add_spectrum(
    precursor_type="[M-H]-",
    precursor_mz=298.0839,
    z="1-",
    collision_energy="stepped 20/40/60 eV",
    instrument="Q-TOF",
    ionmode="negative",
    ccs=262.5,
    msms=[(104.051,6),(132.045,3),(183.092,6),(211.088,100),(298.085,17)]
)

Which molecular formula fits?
C15H13N3O4
What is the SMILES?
NC(=O)C(NC(=O)c1ccnc(C(=O)O)c1)c1ccccc1
